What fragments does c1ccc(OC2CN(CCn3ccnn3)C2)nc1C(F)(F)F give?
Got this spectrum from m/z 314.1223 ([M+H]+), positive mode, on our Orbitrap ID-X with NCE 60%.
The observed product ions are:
42.034;76.9 68.049;73.2 80.049;52.6 82.065;58.2 94.065;64.4 108.068;55.5 151.087;100.0 188.032;47.6
